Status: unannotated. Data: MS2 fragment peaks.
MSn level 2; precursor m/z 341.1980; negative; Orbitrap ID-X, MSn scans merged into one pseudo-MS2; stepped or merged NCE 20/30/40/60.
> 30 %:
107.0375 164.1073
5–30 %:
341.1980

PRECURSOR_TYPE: [M-H]-
Neutral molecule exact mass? 342.2056
Molecular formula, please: C19H26N4O2
What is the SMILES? CCCCOc1ccc(NC(=O)NCc2cnn3c2CCCC3)cc1
